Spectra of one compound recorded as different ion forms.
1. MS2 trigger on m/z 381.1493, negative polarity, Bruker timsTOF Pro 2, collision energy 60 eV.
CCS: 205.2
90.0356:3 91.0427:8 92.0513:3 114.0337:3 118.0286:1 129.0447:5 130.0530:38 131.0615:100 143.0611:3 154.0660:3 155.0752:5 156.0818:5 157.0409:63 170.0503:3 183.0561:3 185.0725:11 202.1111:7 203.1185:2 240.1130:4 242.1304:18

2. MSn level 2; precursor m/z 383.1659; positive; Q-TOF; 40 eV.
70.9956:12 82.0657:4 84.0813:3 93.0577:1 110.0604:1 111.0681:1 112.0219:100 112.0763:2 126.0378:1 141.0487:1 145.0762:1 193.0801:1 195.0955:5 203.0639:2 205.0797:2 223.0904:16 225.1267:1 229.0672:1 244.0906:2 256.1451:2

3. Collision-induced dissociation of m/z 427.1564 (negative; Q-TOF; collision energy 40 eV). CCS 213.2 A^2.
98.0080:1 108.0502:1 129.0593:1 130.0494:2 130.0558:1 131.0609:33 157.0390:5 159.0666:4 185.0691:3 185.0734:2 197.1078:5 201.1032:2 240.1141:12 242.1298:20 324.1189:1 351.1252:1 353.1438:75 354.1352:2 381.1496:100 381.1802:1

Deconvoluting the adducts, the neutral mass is 382.1566 from 381.1493 as [M-H]-, 382.1586 from 383.1659 as [M+H]+, 382.1582 from 427.1564 as [M+HCOO]-.
- So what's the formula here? C19H22N6OS
- Label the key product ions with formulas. from the [M+HCOO]- precursor, 381.1496 C19H21N6OS-; 242.1298 C14H16N3O-; 240.1141 C14H14N3O-
- Give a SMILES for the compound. Cc1nc(CN2CCC(C(=O)Nc3cccc(-n4ccnn4)c3)CC2)cs1
